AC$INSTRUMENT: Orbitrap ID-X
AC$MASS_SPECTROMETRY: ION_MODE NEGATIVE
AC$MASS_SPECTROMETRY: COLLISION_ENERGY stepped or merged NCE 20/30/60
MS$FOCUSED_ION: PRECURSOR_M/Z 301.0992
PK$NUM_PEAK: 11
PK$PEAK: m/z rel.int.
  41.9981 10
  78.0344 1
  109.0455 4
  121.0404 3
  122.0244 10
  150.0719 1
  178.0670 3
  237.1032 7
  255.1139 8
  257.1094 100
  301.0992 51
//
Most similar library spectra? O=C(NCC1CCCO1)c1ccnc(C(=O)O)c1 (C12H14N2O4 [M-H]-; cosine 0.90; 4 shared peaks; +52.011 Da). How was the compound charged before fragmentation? [M-H]-. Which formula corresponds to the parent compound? C16H15FN2O3. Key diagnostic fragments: 41.9981 = cyanate. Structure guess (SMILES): O=C(NCCCc1cccc(F)c1)c1ccnc(C(=O)O)c1.
